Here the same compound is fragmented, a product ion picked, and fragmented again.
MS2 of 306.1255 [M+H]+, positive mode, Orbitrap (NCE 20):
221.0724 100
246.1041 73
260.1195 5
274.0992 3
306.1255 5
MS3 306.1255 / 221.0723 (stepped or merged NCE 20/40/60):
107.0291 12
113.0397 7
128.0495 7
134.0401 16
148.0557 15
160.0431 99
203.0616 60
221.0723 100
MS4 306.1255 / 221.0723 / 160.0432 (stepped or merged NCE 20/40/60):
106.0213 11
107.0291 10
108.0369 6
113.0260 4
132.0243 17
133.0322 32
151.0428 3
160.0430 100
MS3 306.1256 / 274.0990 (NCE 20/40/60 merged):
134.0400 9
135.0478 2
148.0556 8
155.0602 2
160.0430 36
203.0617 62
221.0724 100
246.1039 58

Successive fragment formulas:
C15H17FN3O3+, minus CH4O gives C14H13FN3O2+
What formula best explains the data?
C15H16FN3O3
Structure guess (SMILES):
COC(=O)C(C)NC(=O)c1cc(C)n(-c2cccc(F)c2)n1
Best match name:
methyl (2S)-2-{[1-(3-fluorophenyl)-5-methyl-1H-pyrazol-3-yl]formamido}propanoate
